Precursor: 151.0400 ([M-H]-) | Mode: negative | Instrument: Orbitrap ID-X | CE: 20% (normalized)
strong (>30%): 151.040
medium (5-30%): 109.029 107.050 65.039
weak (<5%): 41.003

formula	C8H8O3
smiles	CC(=O)c1cc(O)cc(O)c1
name	3',5'-Dihydroxyacetophenone
